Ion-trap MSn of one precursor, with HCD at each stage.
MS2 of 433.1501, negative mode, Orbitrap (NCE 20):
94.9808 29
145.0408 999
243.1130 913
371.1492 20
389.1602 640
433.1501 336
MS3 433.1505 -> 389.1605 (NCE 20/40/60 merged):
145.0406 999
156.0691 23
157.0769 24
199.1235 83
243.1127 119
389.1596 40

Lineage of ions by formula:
C23H21N4O5- -(CO2)-> C22H21N4O3-
- Which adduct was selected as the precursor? [M-H]-
- Formula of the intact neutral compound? C23H22N4O5
- Write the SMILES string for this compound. CC1(C)NC2N(C1=O)c1ccccc1C2(O)CC(C(=O)O)n1cnc2ccccc2c1=O
- Putative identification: Tryptoquivaline Q
